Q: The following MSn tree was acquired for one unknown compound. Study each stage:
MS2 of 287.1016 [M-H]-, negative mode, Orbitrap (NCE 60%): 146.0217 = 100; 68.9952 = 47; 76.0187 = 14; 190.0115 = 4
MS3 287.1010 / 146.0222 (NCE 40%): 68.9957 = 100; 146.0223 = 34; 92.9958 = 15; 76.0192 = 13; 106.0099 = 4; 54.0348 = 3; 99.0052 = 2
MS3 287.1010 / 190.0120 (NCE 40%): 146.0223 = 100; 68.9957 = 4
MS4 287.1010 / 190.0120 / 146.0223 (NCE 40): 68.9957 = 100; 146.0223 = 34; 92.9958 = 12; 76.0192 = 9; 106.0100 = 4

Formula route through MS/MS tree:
C13H14F3N2O2-, minus C7H11NO2 gives C6H3F3N-
Formula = C13H15F3N2O2
Smiles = O=C(NCC1CCCOC1)c1ccc(C(F)(F)F)nc1
